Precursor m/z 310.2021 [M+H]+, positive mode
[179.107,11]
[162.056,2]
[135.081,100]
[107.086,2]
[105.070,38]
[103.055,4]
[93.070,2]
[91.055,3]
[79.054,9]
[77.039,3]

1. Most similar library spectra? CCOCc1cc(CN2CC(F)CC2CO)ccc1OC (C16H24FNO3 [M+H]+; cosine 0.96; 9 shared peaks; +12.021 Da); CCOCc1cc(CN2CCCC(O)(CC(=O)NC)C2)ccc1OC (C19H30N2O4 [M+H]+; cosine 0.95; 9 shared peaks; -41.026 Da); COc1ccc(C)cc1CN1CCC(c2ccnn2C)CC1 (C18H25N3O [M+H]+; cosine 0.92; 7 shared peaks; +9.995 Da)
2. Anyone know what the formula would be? C17H27NO4
3. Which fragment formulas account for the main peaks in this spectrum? 179.107 C11H15O2+; 135.081 C9H11O+; 105.070 C8H9+; 103.055 C8H7+; 79.054 C6H7+; 77.039 C6H5+
4. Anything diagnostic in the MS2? 91.055 = benzyl/tropylium; 77.039 = phenyl
5. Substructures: alcohol, methoxy, tertiary amine, benzene ring, pyrrolidine
6. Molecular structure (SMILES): CCOCc1cc(CN2CC(OC)CC2CO)ccc1OC
7. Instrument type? Bruker timsTOF Pro 2
8. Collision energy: 40 eV
9. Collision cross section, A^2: 175.9
